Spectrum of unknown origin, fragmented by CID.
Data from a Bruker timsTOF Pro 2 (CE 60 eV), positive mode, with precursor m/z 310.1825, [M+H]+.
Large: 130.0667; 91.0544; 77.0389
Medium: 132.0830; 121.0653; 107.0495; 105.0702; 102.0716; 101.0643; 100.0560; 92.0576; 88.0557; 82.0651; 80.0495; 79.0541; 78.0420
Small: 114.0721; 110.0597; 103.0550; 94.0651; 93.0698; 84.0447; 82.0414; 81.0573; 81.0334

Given [M+H]+, one obtains M = 310.1825 - 1.0073 = 309.1752 Da.
formula_candidates=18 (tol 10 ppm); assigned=C17H24FNO3; error=+3.9 ppm; rdbe=6
Here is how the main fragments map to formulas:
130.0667 C6H9FNO+, loss of C11H16O2
102.0716 C5H9FN+, loss of C12H16O3
91.0544 C7H7+, loss of C10H18FNO3
82.0651 C5H8N+, loss of C12H17FO3
77.0389 C6H5+, loss of C11H20FNO3; phenyl
Here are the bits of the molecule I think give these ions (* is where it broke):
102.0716 *CC1CC(F)CN1*
77.0389 *c1ccccc1*
So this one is 2-(2-tert-butylphenoxy)-1-[(2S,4S)-4-fluoro-2-(hydroxymethyl)pyrrolidin-1-yl]ethan-1-one, C17H24FNO3, with SMILES CC(C)(C)c1ccccc1OCC(=O)N1CC(F)CC1CO.
